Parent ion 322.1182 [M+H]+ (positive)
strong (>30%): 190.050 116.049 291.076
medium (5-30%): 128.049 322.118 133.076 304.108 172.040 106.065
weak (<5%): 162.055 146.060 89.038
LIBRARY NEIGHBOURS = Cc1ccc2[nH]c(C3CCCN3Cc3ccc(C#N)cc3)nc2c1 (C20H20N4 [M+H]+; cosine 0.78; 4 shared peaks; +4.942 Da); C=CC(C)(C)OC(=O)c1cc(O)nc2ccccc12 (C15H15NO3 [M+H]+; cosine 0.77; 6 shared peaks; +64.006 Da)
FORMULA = C18H15N3O3
FRAGMENTS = 304.108 C18H14N3O2+, 291.076 C17H11N2O3+, 172.040 C10H6NO2+, 162.055 C9H8NO2+, 133.076 C8H9N2+, 128.049 C9H6N+, 116.049 C8H6N+, 106.065 C7H8N+
NEUTRAL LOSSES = H2O (water) to 304.108, CH5N (methylamine) to 291.076
GROUPS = amide; benzene ring; pyridine
SMILES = CNC(=O)c1cccc(NC(=O)c2cc3ccccc3[nH]c2=O)c1
INSTRUMENT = Orbitrap ID-X
COLLISION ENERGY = merged NCE 15/20/60
